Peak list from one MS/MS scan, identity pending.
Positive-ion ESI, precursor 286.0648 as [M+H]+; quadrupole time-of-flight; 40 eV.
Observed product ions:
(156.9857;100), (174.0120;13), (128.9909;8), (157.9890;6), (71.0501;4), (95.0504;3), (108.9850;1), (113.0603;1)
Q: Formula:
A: C13H13ClFNO3
Q: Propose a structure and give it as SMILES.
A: O=C(O)CC(NC(=O)c1cc(Cl)ccc1F)C1CC1
Q: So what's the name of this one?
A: 3-[(5-chloro-2-fluorophenyl)formamido]-3-cyclopropylpropanoic acid
